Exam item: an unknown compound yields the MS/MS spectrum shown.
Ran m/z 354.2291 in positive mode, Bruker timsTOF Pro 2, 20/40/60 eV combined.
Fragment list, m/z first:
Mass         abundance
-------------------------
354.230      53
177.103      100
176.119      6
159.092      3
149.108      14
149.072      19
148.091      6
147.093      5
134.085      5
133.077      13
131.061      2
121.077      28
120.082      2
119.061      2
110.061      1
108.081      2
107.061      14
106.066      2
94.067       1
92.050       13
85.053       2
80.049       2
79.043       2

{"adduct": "[M+H]+", "precursor_ion": "C20H28N5O+", "formula": "C20H27N5O", "smiles": "c1cnc(N2CCOCC2)c(CNC2CCN(c3ccncc3)CC2)c1"}
